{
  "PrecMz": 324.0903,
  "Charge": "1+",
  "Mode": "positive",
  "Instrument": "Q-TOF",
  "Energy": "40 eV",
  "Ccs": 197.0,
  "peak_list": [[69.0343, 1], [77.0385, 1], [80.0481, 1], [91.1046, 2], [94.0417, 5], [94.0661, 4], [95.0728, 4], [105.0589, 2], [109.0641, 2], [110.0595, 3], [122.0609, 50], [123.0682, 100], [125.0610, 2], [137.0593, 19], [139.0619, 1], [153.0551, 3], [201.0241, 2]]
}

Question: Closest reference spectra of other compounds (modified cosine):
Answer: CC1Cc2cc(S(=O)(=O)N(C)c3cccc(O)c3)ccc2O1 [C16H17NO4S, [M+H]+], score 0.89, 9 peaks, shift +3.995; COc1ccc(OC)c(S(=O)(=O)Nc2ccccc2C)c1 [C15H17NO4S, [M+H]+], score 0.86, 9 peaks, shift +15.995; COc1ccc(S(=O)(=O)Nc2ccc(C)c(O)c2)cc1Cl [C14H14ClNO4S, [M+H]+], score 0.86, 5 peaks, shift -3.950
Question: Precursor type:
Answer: [M+H]+
Question: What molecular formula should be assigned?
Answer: C15H17NO5S
Question: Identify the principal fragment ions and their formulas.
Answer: 137.0593 C8H9O2+, 123.0682 C7H9NO+, 122.0609 C7H8NO+
Question: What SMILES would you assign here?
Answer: O(C)c1cc(S(=O)(=O)Nc2ccc(C)c(O)c2)ccc1OC
